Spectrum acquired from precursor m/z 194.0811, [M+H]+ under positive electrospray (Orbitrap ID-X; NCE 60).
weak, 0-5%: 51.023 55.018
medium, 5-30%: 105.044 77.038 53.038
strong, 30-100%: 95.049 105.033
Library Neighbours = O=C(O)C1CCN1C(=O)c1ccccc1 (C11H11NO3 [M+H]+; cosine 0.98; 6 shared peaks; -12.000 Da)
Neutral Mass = 193.0739
Formula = C10H11NO3
Smiles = O=C(O)CCNC(=O)c1ccccc1
Name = Betamipron
